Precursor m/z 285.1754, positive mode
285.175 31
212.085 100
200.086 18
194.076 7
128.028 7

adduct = [M+H]+
candidate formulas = C10H25FN4O2S (-0.4 ppm), C13H24N4OS (+3.7 ppm), C9H24N4O6 (-5.1 ppm), C15H22F2N2O (-6.7 ppm), C14H25N2O2P (+9.7 ppm); 13 CHNOPSFCl formulas within 10 ppm
formula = C13H24N4OS
smiles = Cc1nsc(N2CCC(CO)(NCC(C)C)CC2)n1
instrument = Bruker timsTOF Pro 2
collision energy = 20 eV
ccs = 164.6
